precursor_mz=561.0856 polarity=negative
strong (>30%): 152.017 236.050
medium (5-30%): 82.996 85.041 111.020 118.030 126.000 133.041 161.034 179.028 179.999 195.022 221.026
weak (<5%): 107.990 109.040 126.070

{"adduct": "[2M-H]-", "neutral_mass": "281.0470", "formula": "C11H11N3O4S", "groups": "carboxylic acid, amide, thiophene", "smiles": "Cc1noc(C(C)NC(=O)c2ccc(C(=O)O)s2)n1", "instrument": "Bruker timsTOF Pro 2", "collision_energy": "60 eV", "ccs": "229.6"}
